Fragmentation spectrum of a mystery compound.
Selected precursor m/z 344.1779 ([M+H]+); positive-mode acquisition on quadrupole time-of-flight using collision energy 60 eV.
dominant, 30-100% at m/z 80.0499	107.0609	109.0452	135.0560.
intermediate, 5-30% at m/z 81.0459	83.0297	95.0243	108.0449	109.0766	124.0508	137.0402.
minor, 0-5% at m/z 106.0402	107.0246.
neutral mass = 343.1696
fragments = 137.0402 C8H6FO+; 109.0452 C7H6F+; 107.0609 C6H7N2+; 83.0297 C5H4F+
diagnostic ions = 109.0452 = fluorobenzyl
formula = C19H22FN3O2
groups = amide; benzene ring; pyrazole; aryl fluoride
smiles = CC(C)Cn1ncc(C(=O)NC2COc3cccc(F)c32)c1C1CC1
